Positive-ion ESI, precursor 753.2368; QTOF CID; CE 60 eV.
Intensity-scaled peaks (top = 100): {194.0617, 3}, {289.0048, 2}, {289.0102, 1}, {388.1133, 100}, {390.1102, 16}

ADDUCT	[2M+Na]+
FORMULA	C17H23N3O2S2
SMILES	c12nc(SCC(=O)N3CCCCCC3)n(C)c(=O)c1c(C)c(C)s2
